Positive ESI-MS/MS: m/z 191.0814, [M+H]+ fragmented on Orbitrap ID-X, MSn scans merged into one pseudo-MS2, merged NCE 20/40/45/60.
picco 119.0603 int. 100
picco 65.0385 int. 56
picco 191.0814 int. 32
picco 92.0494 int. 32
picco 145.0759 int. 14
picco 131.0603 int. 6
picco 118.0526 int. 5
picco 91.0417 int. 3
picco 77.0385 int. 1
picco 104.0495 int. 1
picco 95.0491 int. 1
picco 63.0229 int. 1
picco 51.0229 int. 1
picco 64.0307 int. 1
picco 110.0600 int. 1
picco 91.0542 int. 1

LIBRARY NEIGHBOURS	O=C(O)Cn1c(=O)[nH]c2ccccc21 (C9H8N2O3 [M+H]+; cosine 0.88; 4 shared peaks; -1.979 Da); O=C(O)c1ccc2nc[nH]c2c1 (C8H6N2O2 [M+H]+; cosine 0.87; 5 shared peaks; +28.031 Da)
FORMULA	C10H10N2O2
FRAGMENTS	145.0759 C9H9N2+, 131.0603 C8H7N2+, 119.0603 C7H7N2+, 118.0526 C7H6N2+
NEUTRAL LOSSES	CH2O2 (formic acid (or H2O + CO)) to 145.0759
SMILES	CC(C(=O)O)n1cnc2ccccc21
NAME	2-(1H-benzimidazol-1-yl)propanoic acid
